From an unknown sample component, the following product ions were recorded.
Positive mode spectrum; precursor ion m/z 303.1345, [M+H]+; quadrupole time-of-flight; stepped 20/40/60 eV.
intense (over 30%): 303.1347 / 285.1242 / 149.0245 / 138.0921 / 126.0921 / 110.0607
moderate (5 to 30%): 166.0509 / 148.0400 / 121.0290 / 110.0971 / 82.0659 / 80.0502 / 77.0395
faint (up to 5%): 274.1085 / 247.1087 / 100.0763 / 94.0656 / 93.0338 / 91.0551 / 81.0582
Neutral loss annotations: H2O (water) to 285.1242. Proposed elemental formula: C16H18N2O4. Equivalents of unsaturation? 9. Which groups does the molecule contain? carboxylic acid; amide; benzene ring. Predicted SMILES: CCc1noc(CC)c1CNC(=O)c1cccc(C(=O)O)c1.
